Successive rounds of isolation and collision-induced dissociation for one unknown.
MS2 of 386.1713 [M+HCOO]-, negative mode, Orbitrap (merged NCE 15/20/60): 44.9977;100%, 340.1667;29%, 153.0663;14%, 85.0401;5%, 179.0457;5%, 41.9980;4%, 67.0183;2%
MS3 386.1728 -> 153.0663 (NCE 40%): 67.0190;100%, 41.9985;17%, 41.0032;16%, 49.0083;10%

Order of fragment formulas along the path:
C20H24N3O5- -(C13H15NO3)-> C7H9N2O2-
Formula: C19H23N3O3
Smiles: O=C(NCCNC(=O)N1CCCC1Cc1ccccc1)c1ccco1
